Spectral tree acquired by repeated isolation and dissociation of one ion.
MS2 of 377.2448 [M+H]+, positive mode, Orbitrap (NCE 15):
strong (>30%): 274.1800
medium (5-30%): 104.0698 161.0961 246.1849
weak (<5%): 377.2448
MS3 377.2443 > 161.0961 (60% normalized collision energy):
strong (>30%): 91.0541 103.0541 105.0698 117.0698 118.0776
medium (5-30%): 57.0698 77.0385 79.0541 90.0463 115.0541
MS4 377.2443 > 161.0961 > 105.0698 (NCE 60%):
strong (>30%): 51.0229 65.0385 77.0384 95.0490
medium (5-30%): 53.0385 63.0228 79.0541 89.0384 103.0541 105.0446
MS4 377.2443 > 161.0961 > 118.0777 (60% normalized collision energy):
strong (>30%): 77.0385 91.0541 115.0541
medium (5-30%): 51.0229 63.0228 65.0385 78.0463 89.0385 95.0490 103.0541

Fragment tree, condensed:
C21H33N2O4+ -(C10H20N2O3)-> C11H13O+ -(C3H4O)-> C8H9+
C21H33N2O4+ -(C10H20N2O3)-> C11H13O+ -(C2H3O)-> C9H10+
formula: C21H32N2O4
smiles: CC(C)(C)c1ccc(C(=O)NC(CC(C)C)C(=O)NCCC(=O)OC)cc1
